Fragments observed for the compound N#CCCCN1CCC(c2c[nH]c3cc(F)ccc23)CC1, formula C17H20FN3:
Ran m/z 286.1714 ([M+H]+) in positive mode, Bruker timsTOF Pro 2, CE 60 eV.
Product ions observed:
{[68.050,57] = C4H6N+,[80.050,27] = C5H6N+,[82.065,41] = C5H8N+,[96.081,93] = C6H10N+,[97.077,66] = C5H9N2+,[109.045,30] = C7H6F+,[123.092,37] = C7H11N2+,[124.056,100],[136.055,23] = C8H7FN+,[148.056,51] = C9H7FN+,[162.072,58] = C10H9FN+,[174.071,24] = C11H9FN+}
